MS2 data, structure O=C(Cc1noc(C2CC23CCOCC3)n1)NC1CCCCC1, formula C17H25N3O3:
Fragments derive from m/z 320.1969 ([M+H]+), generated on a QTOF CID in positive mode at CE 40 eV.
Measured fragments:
77.0394	26	C6H5+
83.0863	13	C6H11+
91.0549	39	C7H7+
93.0706	100	C7H9+
100.0515	10	C3H6N3O+
109.0656	10	C7H9O+
121.0654	12	C8H9O+
139.0761	57
193.0977	19	C10H13N2O2+
195.1131	13	C10H15N2O2+
221.0927	51	C11H13N2O3+
238.1192	10	C11H16N3O3+
CCS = 187.5
